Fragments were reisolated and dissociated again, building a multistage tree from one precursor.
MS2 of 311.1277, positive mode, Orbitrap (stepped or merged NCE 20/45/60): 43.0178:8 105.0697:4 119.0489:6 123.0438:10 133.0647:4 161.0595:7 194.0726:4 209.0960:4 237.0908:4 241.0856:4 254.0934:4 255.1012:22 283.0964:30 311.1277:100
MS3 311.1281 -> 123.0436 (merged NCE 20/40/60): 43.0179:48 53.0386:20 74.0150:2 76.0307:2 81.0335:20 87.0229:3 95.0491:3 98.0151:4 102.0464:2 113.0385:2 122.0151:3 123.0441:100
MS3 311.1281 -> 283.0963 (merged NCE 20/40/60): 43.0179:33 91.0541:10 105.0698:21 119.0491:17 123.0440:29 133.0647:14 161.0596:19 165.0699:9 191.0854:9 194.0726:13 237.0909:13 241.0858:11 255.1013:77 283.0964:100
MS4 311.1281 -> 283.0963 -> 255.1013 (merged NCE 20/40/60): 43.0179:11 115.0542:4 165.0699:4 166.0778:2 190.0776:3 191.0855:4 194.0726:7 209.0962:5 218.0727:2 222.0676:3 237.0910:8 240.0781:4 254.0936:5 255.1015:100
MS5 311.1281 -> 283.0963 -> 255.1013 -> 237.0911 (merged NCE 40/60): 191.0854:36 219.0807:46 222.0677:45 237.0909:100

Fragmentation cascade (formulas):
C19H19O4+ -(C2H4)-> C17H15O4+ -(CO)-> C16H15O3+ -(H2O)-> C16H13O2+
Question: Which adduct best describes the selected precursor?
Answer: [M+H]+
Question: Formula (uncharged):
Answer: C19H18O4
Question: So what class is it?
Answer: Cycloheptafurans
Question: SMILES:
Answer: CCOc1cc(-c2ccc(O)cc2)cc(=O)c2c(C)oc(C)c12
